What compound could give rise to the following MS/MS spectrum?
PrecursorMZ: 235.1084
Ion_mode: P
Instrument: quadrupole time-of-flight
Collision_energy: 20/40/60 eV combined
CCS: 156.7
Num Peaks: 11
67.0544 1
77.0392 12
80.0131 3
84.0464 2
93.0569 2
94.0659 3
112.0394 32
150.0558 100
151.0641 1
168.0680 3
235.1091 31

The [M+H-H2O]+ assignment implies a neutral mass of 235.1084 + 17.0033 = 252.1117 Da.
The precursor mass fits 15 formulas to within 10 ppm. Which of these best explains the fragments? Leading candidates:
C9H17FN2O5 -1.8 ppm, 27%
C12H16N2O4 +2.7 ppm, 100%
C7H17ClN6O2 +6.1 ppm, 89%
C10H13FN6O -7.1 ppm, 15%
The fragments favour C12H16N2O4 (+2.7 ppm; RDBE 6).
Assign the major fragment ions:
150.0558 C8H8NO2+, loss of C4H7NO
112.0394 C5H6NO2+, loss of C7H9NO
80.0131 C4H2NO+, loss of C8H13NO2
Solution: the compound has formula C12H16N2O4 and SMILES O=C(O)CCCNC(=O)c1noc2c1CCCC2.
